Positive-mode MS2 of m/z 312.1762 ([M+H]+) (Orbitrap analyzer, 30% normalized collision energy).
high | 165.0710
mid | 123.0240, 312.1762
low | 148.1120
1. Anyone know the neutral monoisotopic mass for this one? 311.1685
2. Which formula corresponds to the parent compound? C20H22FNO
3. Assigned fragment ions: 165.0710 C10H10FO+, 123.0240 C7H4FO+
4. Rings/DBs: 10
5. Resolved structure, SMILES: O=C(CCCN1CCc2ccccc2CC1)c1ccc(F)cc1
